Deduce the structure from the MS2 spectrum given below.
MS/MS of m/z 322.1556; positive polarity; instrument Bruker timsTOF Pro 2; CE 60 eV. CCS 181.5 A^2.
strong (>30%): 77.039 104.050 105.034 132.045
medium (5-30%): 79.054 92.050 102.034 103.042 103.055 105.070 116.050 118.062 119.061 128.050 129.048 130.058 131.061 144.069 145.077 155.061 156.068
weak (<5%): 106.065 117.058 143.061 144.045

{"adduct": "[M+H]+", "diagnostic_ions": "105.034 = benzoyl; 77.039 = phenyl", "formula": "C19H19N3O2", "groups": "amide, aniline nitrogen, benzene ring", "smiles": "Cc1ccc(CNC(=O)c2ccccc2NCc2ccon2)cc1"}
